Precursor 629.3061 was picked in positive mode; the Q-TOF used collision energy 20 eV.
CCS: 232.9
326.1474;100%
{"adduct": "[2M+Na]+", "neutral_mass": "303.1583", "formula": "C16H21N3O3", "fragments": "326.1474 C16H21N3NaO3+"}
